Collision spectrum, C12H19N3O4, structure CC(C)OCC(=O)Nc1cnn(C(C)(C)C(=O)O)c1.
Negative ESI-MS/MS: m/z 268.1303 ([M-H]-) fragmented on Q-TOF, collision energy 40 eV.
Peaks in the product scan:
74.0234 51
80.0505 26
81.0217 56
82.0403 111
97.0757 205
107.0604 87
108.0557 999
109.0402 36
122.0728 88
124.0879 54
140.0450 256
148.0525 30
166.0628 67
182.0927 348
197.1264 26
208.1099 90
CCS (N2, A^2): 179.3
